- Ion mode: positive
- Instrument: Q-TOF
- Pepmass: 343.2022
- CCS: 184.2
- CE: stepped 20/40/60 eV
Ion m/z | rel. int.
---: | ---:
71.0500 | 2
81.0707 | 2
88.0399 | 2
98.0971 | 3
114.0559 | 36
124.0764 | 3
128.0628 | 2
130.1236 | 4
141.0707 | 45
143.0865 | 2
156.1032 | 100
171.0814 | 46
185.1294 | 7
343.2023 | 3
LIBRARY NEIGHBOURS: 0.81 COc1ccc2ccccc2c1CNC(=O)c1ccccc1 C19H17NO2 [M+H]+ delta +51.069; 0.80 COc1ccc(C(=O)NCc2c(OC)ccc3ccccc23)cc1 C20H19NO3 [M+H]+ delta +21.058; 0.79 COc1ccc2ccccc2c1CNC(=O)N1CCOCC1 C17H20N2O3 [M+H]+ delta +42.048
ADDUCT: [M+H]+
FORMULA: C20H26N2O3
FRAGMENTS: 185.1294 C9H17N2O2+, 171.0814 C12H11O+, 156.1032 C8H14NO2+, 141.0707 C11H9+, 114.0559 C5H8NO2+
SMILES: COc1ccc2ccccc2c1CNC(=O)N1CCC(OC)CC1C
